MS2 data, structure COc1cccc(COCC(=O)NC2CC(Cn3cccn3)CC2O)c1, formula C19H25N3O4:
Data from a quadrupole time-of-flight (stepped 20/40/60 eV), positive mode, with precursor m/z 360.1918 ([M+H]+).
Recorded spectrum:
>30%: m/z 121.0653 [C8H9O+]
5-30%: m/z 77.0386 [C6H5+], 91.0546 [C7H7+], 342.1822 [C19H24N3O3+], 360.1919 [C19H26N3O4+]
<5%: m/z 172.0971 [C8H14NO3+]
Collision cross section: 184.0
